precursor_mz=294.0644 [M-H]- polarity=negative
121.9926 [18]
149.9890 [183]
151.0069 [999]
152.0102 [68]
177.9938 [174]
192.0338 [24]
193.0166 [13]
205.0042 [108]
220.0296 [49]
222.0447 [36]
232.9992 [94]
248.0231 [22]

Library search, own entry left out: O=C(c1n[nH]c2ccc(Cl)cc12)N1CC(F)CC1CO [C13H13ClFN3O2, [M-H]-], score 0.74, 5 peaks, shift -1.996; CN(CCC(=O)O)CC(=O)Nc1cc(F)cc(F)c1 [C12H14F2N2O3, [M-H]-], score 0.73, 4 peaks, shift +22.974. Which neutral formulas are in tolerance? C13H14ClN3O3 (-2.3 ppm), C11H15F2NO4S (+9.1 ppm), C11H10F5N3O (-9.2 ppm); 44 CHNOPSFCl formulas within 10 ppm. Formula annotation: C13H14ClN3O3. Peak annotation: 222.0447 C10H9ClN3O-, 220.0296 C10H7ClN3O-, 177.9938 C8H3ClN2O-, 151.0069 C7H4ClN2-. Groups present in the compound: ester, amide, benzene ring, pyrazole, aryl chloride. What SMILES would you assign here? c1cc2[nH]nc(C(=O)N(C)CC(=O)OCC)c2cc1Cl. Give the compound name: ethyl 2-[1-(5-chloro-1H-indazol-3-yl)-N-methylformamido]acetate. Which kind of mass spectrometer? Bruker timsTOF Pro 2. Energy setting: 40 eV. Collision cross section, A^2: 165.8.
